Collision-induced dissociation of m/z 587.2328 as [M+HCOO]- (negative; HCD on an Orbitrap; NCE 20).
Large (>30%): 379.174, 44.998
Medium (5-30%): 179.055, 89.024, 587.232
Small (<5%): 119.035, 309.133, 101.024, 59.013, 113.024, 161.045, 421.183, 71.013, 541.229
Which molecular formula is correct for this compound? C26H38O12. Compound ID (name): Jasminin. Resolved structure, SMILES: CC=C1C(OC2OC(CO)C(O)C(O)C2O)OC=C2C(=O)OC3CC(C(C)CO)C(COC(=O)CC21)C3C. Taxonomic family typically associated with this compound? Oleaceae.
